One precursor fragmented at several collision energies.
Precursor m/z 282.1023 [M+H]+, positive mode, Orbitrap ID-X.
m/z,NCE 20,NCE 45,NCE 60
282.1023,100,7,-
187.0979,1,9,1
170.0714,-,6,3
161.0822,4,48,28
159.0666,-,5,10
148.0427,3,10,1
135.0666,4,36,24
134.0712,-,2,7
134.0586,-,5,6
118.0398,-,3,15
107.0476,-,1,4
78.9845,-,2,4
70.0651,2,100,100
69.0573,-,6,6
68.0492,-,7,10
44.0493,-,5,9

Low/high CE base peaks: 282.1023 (C11H16N5O2S+) / 70.0651 (C4H8N+).
- Which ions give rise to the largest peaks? 161.0822 C8H9N4+, 159.0666 C8H7N4+, 148.0427 C5H10NO2S+, 135.0666 C6H7N4+, 118.0398 C6H4N3+, 70.0651 C4H8N+
- Write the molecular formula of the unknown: C11H15N5O2S
- Candidate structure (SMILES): CS(=O)(=O)NC1CC(Nc2ncnc3[nH]ccc23)C1
